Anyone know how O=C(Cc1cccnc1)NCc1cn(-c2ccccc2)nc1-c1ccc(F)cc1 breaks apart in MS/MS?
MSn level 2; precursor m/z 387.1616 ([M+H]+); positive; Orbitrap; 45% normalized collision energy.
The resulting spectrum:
mz=251.098 | rel=1.000
mz=137.071 | rel=0.144
mz=239.098 | rel=0.143
mz=120.044 | rel=0.143
mz=149.071 | rel=0.122
mz=148.056 | rel=0.106
mz=234.071 | rel=0.083
mz=104.049 | rel=0.083
mz=250.090 | rel=0.070
mz=117.057 | rel=0.060
mz=93.057 | rel=0.059
mz=235.079 | rel=0.050
